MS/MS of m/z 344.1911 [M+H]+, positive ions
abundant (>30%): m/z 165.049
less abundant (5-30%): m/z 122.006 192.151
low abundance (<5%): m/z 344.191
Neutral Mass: 343.1831
Candidate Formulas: C18H25N5S (+2.2 ppm), C17H29NO4S (+6.1 ppm), C12H30ClN5O2S (+8.6 ppm); 35 CHNOPSFCl formulas within 10 ppm
Formula: C18H25N5S
Smiles: CN(Cc1ccc(C#N)s1)CC1CCCN(C)C1c1cnn(C)c1
Instrument: Bruker timsTOF Pro 2
Collision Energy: 20 eV
Ccs: 184.7
